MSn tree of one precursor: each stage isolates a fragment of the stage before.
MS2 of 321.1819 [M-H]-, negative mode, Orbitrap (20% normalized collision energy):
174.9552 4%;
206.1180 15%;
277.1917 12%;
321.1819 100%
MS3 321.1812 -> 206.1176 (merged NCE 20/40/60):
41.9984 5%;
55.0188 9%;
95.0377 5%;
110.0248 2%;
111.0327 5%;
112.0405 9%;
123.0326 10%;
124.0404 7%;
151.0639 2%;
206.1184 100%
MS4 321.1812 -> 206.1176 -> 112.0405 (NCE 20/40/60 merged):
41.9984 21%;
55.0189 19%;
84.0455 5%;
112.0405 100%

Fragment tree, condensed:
C17H25N2O4- -(C5H9NO2)-> C12H16NO2- -(C7H10)-> C5H6NO2-
Formula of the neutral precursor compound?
C17H26N2O4
Give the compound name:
Perindoprilat Lactam A
Give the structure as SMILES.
CCCC(C(=O)O)N1C(=O)C2CC3CCCCC3N2C(=O)C1C
